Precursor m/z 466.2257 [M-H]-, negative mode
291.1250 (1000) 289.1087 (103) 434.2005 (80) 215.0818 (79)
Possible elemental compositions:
C28H29N5O2 (+1.8 ppm), C24H37NO6S (-2.5 ppm), C21H38FNO7S (-5.0 ppm); 66 CHNOPSFCl formulas within 5 ppm
Which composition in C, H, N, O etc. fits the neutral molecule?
C28H29N5O2
Q: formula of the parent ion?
C28H28N5O2-
Loss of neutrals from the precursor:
CH4O (methanol) to 434.2005
Substructures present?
amide, methoxy, benzene ring, pyridine, indole, pyrazole
Proposed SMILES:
COc1nc2c(c(C)nn2-c2ccccc2)c(C)c1CCC(=O)NCCc1c[nH]c2ccccc12
What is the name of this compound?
N-[2-(1H-INDOL-3-YL)ETHYL]-3-{6-METHOXY-3,4-DIMETHYL-1-PHENYL-1H-PYRAZOLO[3,4-B]PYRIDIN-5-YL}PROPANAMIDE
Which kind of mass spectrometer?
Orbitrap ID-X
Collision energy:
merged NCE 20/30/60
